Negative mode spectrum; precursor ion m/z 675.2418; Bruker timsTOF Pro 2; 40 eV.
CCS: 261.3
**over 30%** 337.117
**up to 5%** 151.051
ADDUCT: [2M-H]-
NEUTRAL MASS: 338.1242
FORMULA: C17H17F3N2O2
GROUPS: amide, benzene ring, pyridine, trifluoromethyl
SMILES: Cc1cc(=O)c(C(=O)NCC(C)c2cccc(C(F)(F)F)c2)c[nH]1
